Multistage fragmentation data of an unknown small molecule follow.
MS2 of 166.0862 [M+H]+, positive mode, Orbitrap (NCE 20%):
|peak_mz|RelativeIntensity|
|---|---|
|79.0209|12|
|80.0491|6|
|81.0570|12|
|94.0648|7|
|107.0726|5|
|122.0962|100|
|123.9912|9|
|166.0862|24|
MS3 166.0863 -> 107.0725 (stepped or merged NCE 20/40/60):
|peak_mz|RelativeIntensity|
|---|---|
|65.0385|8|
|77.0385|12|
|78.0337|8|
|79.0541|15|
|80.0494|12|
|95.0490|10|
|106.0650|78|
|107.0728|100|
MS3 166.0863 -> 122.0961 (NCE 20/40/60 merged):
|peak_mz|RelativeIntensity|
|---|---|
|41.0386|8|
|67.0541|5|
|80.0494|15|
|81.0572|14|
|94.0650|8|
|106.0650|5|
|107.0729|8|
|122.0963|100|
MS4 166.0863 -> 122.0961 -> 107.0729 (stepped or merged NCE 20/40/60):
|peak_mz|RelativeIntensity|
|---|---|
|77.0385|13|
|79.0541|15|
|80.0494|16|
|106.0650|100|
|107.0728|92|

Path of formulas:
C9H12NO2+ -(C2H3O2)-> C7H9N+
C9H12NO2+ -(CO2)-> C8H12N+ -(CH3)-> C7H9N+
- Which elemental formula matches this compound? C9H11NO2
- Predicted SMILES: Cc1c(C(=O)O)ccn1C1CC1
